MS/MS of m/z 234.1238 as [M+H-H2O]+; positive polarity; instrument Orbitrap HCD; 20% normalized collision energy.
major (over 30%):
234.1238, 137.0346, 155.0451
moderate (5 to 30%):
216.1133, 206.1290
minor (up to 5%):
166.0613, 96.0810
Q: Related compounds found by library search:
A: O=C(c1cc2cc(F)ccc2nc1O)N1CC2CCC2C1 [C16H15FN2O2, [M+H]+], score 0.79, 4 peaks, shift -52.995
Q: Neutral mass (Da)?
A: 251.1270
Q: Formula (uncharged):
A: C12H17N3O3
Q: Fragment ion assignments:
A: 216.1133 C12H14N3O+; 206.1290 C11H16N3O+; 137.0346 C6H5N2O2+
Q: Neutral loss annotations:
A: H2O (water) to 216.1133, CO (carbon monoxide) to 206.1290
Q: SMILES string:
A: CC1CCN(C(=O)c2c(C(=O)O)cnn2C)CC1
